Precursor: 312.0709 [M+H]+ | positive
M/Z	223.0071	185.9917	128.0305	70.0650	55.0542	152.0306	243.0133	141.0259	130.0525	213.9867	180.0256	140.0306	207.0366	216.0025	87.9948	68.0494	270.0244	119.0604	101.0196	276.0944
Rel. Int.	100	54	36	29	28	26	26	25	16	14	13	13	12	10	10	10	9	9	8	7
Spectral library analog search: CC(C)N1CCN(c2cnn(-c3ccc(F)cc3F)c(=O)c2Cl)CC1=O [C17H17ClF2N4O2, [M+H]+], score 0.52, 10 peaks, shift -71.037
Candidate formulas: C14H12ClF2N3O (-0.2 ppm), C6H16ClF2N5O3S (+1.9 ppm), C10H19ClN3O2PS (+3.9 ppm), C11H13ClF3N3O2 (-3.9 ppm); 26 CHNOPSFCl formulas within 5 ppm
Proposed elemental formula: C14H12ClF2N3O
Name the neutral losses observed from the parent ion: ClH (hydrogen chloride) to 276.0944
What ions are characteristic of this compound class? 70.0650 = pyrrolinium (proline/pyrrolidine immonium)
Functional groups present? benzene ring; pyrrolidine; aryl fluoride; aryl chloride
What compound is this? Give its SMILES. O=c1c(Cl)c(N2CCCC2)cnn1-c1ccc(F)cc1F
Instrument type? Orbitrap ID-X
Energy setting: 60% (normalized)
